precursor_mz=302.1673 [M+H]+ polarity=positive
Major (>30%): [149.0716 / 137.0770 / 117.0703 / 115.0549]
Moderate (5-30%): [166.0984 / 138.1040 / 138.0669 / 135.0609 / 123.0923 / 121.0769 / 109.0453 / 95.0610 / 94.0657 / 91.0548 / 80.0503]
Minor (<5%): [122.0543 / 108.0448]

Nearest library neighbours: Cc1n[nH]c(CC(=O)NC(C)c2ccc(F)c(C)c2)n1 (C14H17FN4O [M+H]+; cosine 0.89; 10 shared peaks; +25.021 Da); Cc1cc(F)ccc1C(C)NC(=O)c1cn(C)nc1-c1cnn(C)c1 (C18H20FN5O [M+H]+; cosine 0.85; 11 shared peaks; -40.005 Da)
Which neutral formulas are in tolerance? C16H25ClFNO (-2.8 ppm), C17H20FN3O (+3.3 ppm), C14H24FN3OS (-7.9 ppm), C12H23N5O2S (+9.2 ppm); 20 CHNOPSFCl formulas within 10 ppm
Identify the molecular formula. C17H20FN3O
Major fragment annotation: 166.0984 C8H12N3O+; 149.0716 C8H9N2O+; 138.0669 C6H8N3O+; 137.0770 C9H10F+; 135.0609 C9H8F+; 117.0703 C9H9+; 109.0453 C7H6F+
Key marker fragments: 109.0453 = fluorobenzyl
Structure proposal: Cc1ccc(C(C)NC(=O)c2cn(C)nc2C2CC2)cc1F
Compound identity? 3-cyclopropyl-N-[(1R)-1-(3-fluoro-4-methylphenyl)ethyl]-1-methyl-1H-pyrazole-4-carboxamide
Which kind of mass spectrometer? Bruker timsTOF Pro 2
CE: 40 eV
CCS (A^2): 172.2
